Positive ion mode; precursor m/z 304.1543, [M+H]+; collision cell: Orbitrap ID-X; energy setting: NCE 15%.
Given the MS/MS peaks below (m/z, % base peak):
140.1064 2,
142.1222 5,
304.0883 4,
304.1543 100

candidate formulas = C17H21NO4 (-0.1 ppm), C15H23F2NOS (+0.6 ppm), C10H21N7O2S (-2.4 ppm), C10H18F5N5 (-4.0 ppm); 14 CHNOPSFCl formulas within 5 ppm
formula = C17H21NO4
fragments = 142.1222 C8H16NO+
groups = amide, methoxy, benzene ring, piperidine, pyrrolidine
smiles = COC1CC2CCC(C1)N2C(=O)Cc1ccc2c(c1)OCO2
